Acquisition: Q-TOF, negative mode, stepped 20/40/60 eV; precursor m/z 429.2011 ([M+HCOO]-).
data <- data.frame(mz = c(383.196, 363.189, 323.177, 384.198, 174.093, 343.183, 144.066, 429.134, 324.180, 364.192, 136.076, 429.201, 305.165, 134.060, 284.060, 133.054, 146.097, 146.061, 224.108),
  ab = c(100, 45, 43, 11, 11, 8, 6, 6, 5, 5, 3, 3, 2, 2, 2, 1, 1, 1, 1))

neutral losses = CH2O2 (formic acid from the adduct) to 383.196
formula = C20H27F3N2O2
smiles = O=C(NCC1CC(O)CN1Cc1ccccc1)C1CCCCC1C(F)(F)F
